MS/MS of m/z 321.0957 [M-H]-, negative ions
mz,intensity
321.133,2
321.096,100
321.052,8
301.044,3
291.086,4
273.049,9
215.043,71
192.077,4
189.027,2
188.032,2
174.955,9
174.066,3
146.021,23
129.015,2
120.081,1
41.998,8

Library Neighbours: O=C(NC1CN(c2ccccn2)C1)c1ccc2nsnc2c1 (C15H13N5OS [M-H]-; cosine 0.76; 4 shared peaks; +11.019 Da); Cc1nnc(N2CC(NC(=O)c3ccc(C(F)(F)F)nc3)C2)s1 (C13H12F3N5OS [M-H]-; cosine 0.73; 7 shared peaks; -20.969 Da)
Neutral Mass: 322.1041
Candidate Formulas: C13H18N6S2 (-1.4 ppm), C15H13F3N4O (-3.6 ppm), C8H18F3N4O4P (+3.7 ppm); 33 CHNOPSFCl formulas within 5 ppm
Formula: C15H13F3N4O
Smiles: O=C(NC1CN(c2ccccn2)C1)c1ccc(C(F)(F)F)nc1
Instrument: Orbitrap ID-X
Collision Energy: NCE 20
